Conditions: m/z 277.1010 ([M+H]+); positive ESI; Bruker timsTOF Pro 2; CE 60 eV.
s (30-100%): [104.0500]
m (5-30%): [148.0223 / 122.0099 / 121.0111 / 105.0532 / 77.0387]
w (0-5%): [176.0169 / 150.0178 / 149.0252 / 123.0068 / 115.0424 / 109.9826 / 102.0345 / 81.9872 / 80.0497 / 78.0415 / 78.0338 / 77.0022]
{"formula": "C14H16N2O2S", "smiles": "O=C(NCC1CCCO1)c1sccc1-n1cccc1"}
